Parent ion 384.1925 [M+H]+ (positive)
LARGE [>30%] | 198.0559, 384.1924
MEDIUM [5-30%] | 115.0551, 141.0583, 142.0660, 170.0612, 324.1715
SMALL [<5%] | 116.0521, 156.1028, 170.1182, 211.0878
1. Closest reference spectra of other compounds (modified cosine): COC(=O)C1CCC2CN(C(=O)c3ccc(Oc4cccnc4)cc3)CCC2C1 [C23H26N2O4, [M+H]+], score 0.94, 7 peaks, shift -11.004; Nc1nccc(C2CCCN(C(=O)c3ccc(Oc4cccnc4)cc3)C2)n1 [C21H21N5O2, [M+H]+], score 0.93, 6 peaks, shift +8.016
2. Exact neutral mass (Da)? 383.1845
3. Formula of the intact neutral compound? C21H25N3O4
4. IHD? 11
5. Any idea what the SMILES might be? c1ncccc1Oc1ccc(C(=O)NCC2CCCN(CC(=O)OC)C2)cc1
6. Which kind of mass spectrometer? Bruker timsTOF Pro 2
7. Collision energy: 20/40/60 eV combined
8. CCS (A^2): 199.1
